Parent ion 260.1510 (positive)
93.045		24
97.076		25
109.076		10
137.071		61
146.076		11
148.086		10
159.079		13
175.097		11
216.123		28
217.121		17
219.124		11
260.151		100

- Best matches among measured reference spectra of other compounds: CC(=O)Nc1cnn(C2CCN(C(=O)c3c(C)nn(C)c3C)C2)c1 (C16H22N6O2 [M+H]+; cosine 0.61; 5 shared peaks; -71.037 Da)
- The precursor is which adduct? [M+H]+
- From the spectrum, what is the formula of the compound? C13H17N5O
- Best-matching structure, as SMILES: Cc1cc(C)n(-c2cc(N3CCOCC3)ncn2)n1
- Instrument: Bruker timsTOF Pro 2
- CE: 40 eV
- Collision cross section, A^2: 160.8
